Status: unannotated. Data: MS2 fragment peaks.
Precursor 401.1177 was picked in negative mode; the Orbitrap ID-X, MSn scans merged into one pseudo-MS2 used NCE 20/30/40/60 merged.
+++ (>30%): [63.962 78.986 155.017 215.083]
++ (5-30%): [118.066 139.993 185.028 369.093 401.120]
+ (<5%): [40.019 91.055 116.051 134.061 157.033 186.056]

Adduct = [M-H]-
Formula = C20H22N2O5S
Smiles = COc1ccc(S(C)(=O)=O)cc1C(=O)NC1CCN(Cc2ccccc2)C1=O
